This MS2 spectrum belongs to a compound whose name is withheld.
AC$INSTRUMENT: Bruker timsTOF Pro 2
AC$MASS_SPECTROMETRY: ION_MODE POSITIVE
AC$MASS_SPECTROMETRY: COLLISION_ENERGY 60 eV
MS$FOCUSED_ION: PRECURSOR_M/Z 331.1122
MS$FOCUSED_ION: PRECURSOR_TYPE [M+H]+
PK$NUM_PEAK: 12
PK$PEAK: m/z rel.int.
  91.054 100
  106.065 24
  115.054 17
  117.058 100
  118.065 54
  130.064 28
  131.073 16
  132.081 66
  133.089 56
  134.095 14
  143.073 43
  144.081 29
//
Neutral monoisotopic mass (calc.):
330.1038
Determine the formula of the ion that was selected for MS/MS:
C17H19N2O3S+
Suggest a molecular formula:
C17H18N2O3S
SMILES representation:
O=C1NCCC1Nc1cccc(CS(=O)(=O)c2ccccc2)c1
